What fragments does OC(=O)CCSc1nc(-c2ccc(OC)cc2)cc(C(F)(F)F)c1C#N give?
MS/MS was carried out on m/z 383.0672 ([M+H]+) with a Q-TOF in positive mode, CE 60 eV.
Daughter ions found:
311.0471 44
296.0247 62
295.0158 14
277.0594 30
270.0232 6
268.0284 100
267.0208 23
262.0360 46
257.0523 45
247.0488 9
242.0124 24
234.0409 66
227.0428 11
227.0284 22
214.0346 21
208.0643 29
199.0314 8
193.0401 7
165.0453 6
158.0609 19
Ion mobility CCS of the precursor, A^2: 184.2
